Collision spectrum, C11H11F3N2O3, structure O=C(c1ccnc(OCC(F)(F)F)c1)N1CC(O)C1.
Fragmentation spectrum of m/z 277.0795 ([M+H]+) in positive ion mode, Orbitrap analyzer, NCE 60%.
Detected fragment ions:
**MAJOR (>30%)** 66.0097	90.0335	101.0194	157.0331	177.0396	194.0423	209.0296
**MODERATE (5-30%)** 63.0226	76.0178	78.0334	105.0444	114.0346	122.0233	189.0233	204.0268	233.0537
